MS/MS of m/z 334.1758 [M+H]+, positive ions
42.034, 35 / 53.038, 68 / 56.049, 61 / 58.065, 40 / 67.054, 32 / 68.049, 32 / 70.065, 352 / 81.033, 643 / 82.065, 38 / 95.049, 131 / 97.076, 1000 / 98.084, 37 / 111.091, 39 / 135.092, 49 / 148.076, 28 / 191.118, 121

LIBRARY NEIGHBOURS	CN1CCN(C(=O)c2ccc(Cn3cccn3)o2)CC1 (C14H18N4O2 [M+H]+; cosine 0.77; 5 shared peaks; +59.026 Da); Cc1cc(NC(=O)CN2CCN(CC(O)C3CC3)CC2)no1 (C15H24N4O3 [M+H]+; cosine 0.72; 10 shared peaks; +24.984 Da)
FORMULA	C17H23N3O4
SMILES	N1(CC(O)c2ccco2)CCN(CC(=O)NCc2ccco2)CC1
INSTRUMENT	Orbitrap ID-X
COLLISION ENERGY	NCE 60
